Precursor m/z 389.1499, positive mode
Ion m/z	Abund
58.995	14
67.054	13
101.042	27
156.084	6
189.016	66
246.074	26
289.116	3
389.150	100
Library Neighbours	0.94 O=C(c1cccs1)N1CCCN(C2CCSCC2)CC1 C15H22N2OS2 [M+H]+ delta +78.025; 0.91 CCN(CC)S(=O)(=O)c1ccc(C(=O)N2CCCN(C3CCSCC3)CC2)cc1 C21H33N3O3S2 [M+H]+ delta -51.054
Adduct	[M+H]+
Formula	C18H23F3N2O2S
Fragments	246.074 C11H11F3NO2+, 189.016 C8H4F3O2+, 101.042 C5H9S+
Smiles	O=C(c1ccc(OC(F)(F)F)cc1)N1CCCN(C2CCSCC2)CC1
Instrument	Orbitrap ID-X
Collision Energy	stepped or merged NCE 20/45/60
